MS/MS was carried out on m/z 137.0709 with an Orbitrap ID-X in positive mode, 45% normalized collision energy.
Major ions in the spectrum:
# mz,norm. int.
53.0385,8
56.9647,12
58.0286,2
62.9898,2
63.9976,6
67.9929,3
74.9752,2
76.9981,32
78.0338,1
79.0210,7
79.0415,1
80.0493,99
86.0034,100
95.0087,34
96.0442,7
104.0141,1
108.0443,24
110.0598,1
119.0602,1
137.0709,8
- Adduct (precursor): [M+H]+
- Neutral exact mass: 136.0637
- MolecularFormula: C7H8N2O
- Annotate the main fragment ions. 108.0443 C6H6NO+, 80.0493 C5H6N+
- Chemical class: Pyridines and derivatives / Pyridinecarboxylic acids and derivatives
- Can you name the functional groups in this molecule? amide, pyridine
- Output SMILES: CNC(=O)c1cccnc1
- Proposed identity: N-Methylnicotinamide
